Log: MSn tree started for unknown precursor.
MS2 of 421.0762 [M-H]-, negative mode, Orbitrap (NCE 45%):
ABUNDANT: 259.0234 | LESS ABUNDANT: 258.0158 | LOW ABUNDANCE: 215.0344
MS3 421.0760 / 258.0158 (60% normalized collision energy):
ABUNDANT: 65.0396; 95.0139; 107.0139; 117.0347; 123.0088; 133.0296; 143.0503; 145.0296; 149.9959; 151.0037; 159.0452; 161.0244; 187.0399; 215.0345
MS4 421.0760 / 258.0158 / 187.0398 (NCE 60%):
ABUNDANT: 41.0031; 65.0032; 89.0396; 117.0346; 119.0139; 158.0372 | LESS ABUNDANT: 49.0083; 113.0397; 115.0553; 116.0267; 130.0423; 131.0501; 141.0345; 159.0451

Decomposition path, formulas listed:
C19H17O11-, minus C6H11O5 gives C13H6O6-
Chemical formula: C19H18O11
Give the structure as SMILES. O=c1c2c(O)cc(OC3OC(CO)C(O)C(O)C3O)cc2oc2c(O)ccc(O)c12
